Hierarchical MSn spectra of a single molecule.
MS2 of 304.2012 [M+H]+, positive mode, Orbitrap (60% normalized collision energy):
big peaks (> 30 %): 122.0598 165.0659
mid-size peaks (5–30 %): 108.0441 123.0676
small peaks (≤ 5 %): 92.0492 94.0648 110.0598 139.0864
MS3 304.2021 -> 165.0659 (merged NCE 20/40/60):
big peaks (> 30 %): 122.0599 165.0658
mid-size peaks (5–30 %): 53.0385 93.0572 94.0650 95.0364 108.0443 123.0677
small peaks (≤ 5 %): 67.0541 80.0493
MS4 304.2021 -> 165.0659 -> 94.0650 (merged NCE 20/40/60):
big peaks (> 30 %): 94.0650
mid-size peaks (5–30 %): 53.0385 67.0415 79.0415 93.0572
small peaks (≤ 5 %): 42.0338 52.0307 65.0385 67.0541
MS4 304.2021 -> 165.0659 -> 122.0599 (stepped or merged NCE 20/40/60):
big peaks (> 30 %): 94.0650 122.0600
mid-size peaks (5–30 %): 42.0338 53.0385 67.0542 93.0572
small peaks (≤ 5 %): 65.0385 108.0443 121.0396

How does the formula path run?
C17H26N3O2+ -(C9H17N)-> C8H9N2O2+ -(C2HNO2)-> C6H8N+
C17H26N3O2+ -(C9H17N)-> C8H9N2O2+ -(CHNO)-> C7H8NO+
{"formula": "C17H25N3O2", "smiles": "COc1ccncc1CNC(=O)NC1CC1C1CCCCC1"}
